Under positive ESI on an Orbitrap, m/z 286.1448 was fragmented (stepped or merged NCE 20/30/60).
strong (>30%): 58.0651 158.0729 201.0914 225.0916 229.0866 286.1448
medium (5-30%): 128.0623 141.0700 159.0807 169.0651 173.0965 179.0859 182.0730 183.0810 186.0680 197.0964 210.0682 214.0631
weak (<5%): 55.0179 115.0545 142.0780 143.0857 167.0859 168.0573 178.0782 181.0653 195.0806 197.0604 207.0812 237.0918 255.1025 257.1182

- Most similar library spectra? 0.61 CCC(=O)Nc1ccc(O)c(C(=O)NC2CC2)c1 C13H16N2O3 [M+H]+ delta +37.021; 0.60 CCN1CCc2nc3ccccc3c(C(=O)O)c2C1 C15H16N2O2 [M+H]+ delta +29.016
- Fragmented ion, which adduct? [M+H]+
- Neutral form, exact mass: 285.1365
- What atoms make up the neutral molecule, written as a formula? C17H19NO3
- Major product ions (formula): 229.0866 C14H13O3+; 225.0916 C15H13O2+; 201.0914 C13H13O2+; 197.0964 C14H13O+; 182.0730 C13H10O+; 173.0965 C12H13O+; 158.0729 C11H10O+; 58.0651 C3H8N+
- Chemical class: Alkaloids and derivatives > Amaryllidaceae alkaloids > Galanthamine-type amaryllidaceae alkaloids
- Natural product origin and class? Alkaloids; Tyrosine alkaloids
- Can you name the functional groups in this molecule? ketone; methoxy; tertiary amine; benzene ring
- Identify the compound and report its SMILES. COc1ccc2c3c1OC1CC(=O)C=CC31CCN(C)C2
- Name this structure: Galanthaminone
- Which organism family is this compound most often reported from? Amaryllidaceae
